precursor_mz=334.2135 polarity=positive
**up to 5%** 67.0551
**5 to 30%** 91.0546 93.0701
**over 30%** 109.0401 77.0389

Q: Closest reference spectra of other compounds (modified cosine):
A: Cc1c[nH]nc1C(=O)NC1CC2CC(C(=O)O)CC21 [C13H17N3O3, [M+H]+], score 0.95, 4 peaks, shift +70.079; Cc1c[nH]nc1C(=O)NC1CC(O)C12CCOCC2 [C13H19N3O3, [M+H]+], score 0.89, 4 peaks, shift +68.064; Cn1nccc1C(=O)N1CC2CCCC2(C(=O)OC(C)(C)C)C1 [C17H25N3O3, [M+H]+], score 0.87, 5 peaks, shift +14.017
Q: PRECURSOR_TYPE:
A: [M+H]+
Q: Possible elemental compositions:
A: C11H27N9OS (+0.9 ppm), C18H27N3O3 (+2.9 ppm), C18H30ClF2N (+8.2 ppm), C15H29ClFN5 (-10.0 ppm); 18 CHNOPSFCl formulas within 10 ppm
Q: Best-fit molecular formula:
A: C18H27N3O3
Q: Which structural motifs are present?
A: carboxylic acid, amide, pyrazole
Q: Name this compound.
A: 6-[3-methyl-1-(pentan-3-yl)-1H-pyrazole-5-amido]bicyclo[3.2.0]heptane-3-carboxylic acid
Q: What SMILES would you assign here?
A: CCC(CC)n1nc(C)cc1C(=O)NC1CC2CC(C(=O)O)CC21
Q: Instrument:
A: Bruker timsTOF Pro 2
Q: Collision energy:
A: 60 eV
Q: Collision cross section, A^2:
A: 186.7
